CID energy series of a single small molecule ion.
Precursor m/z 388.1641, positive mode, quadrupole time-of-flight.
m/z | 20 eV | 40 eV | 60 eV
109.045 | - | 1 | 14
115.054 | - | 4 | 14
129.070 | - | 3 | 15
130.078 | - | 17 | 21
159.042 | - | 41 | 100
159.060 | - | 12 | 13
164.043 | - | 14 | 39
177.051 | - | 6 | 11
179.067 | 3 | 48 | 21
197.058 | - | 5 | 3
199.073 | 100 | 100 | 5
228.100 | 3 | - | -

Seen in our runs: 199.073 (C11H10F3+) tops the low-energy scan, 159.042 (C8H6F3+) tops the high-energy scan.
{"adduct": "[M+H]+", "fragments": "199.073 C11H10F3+, 179.067 C11H9F2+, 177.051 C11H7F2+, 159.060 C11H8F+, 159.042 C8H6F3+, 129.070 C10H9+, 109.045 C7H6F+", "formula": "C21H20F3N3O", "smiles": "FC(F)(F)c1cccc(C(NCc2nc(Cc3ccccc3)no2)C2CC2)c1"}
